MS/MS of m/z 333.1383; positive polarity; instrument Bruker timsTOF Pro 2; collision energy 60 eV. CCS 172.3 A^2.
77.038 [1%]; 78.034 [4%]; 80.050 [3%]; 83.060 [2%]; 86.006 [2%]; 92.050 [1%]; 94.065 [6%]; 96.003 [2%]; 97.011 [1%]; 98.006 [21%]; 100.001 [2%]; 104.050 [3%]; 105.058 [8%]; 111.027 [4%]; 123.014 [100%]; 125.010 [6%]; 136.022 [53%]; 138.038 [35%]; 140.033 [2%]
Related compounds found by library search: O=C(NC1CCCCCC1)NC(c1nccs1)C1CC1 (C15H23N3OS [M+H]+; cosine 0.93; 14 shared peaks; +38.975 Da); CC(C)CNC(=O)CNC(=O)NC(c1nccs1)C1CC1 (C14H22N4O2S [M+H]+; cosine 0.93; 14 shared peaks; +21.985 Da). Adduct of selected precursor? [M+H]+. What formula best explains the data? C16H20N4O2S. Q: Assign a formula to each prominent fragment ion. 138.038 C7H8NS+, 136.022 C7H6NS+, 123.014 C6H5NS+, 105.058 C7H7N+, 98.006 C4H4NS+. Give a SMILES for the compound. O=C(CCCc1nc(C2CC2)no1)NC(c1nccs1)C1CC1.
